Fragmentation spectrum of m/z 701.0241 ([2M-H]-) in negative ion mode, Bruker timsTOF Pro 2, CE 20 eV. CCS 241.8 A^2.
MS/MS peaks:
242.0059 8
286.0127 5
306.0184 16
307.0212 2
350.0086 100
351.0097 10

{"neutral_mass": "351.0159", "formula": "C11H11F2N3O4S2", "rdbe": "7"}
